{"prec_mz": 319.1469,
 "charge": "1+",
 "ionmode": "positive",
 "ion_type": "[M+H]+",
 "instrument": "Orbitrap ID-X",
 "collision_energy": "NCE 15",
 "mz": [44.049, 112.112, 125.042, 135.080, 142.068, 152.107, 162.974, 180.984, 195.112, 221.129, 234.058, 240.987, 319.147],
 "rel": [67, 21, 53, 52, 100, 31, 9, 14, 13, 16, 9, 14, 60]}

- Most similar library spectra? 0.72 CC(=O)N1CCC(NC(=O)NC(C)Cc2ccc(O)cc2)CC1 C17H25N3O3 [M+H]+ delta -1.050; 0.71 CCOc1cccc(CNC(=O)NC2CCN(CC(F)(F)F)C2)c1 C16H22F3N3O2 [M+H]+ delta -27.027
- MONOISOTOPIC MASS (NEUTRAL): 318.1402
- Neutral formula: C17H22N2O2S
- Which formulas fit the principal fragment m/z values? 152.107 C9H14NO+; 142.068 C7H12NS+; 135.080 C9H11O+; 125.042 C7H9S+; 44.049 C2H6N+
- Molecular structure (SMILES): COc1ccc(CCNC(=O)NC(C)Cc2cccs2)cc1
